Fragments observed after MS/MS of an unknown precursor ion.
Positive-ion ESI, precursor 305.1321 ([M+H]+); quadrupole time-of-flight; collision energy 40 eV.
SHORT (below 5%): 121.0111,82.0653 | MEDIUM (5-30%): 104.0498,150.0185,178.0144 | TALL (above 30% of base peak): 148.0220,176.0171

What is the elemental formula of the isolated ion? C16H21N2O2S+. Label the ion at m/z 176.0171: C9H6NOS+. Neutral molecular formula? C16H20N2O2S. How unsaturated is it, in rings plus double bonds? 8. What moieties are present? amide, benzene ring, pyrrolidine. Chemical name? 3-[3-(ethoxymethyl)pyrrolidine-1-carbonyl]-5-methyl-1,2-benzothiazole. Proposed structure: CCOCC1CCN(C(=O)c2nsc3ccc(C)cc23)C1.
